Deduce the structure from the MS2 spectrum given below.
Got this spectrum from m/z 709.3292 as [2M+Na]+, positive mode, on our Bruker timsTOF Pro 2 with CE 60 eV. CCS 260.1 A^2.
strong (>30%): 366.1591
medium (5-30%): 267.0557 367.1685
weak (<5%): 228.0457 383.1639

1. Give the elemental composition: C19H22FN3O2
2. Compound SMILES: CC1CCN(C(=O)NCc2cccnc2Oc2cccc(F)c2)CC1
